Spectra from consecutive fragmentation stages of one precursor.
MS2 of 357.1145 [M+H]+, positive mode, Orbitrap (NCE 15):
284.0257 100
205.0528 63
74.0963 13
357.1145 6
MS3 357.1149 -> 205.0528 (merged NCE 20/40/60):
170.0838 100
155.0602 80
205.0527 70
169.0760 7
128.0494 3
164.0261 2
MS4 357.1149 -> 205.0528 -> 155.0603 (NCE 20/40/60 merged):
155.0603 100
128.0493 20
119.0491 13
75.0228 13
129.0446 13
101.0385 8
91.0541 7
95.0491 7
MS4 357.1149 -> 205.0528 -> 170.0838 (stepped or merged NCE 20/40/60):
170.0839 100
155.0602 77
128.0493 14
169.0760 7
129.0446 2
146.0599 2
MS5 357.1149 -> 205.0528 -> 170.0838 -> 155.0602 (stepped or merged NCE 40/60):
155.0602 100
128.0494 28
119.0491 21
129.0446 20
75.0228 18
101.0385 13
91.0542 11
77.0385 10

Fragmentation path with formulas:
C15H22ClN4O2S+ -(C4H12N2O2S)-> C11H10ClN2+ -(CH3Cl)-> C10H7N2+
C15H22ClN4O2S+ -(C4H12N2O2S)-> C11H10ClN2+ -(Cl)-> C11H10N2+ -(CH3)-> C10H7N2+
What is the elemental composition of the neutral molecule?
C15H21ClN4O2S
Deduced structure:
CCN(CC)S(=O)(=O)NC(c1ccc(Cl)cc1)c1nccn1C
